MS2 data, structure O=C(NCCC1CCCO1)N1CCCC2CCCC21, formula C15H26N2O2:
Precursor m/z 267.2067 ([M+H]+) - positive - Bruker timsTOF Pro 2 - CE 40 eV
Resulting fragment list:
67.054; 32.3,
79.054; 7.7,
81.070; 11.8,
96.081; 9.1,
107.086; 8.5,
109.102; 47.1,
124.112; 22.1,
126.128; 7.2,
134.097; 16.1,
152.108; 100.0
Collision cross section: 165.6
